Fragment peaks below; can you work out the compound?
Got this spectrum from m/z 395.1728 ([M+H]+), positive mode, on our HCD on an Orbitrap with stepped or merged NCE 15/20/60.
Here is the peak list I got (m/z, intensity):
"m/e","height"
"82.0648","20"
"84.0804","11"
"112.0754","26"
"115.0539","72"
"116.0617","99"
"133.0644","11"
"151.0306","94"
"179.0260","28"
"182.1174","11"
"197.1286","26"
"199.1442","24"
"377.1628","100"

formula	C20H27ClN2O4
smiles	CCC(O)(C(=O)N1CCC(C(=O)N2CCOCC2)CC1)c1cccc(Cl)c1
